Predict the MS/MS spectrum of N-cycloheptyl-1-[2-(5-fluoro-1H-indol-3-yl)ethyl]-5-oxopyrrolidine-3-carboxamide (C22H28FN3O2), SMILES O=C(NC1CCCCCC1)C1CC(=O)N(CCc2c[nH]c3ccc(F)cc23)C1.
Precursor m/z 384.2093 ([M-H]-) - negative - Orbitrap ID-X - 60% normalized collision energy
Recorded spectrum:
#MZ,abundance [%],assignment
194.117,100,C11H16NO2-
166.122,34,C10H16NO-
41.998,29,CNO-
160.056,11,C10H7FN-
98.024,10,C4H4NO2-
223.144,7,C12H19N2O2-
82.029,4,C4H4NO-
177.082,3,C10H10FN2-
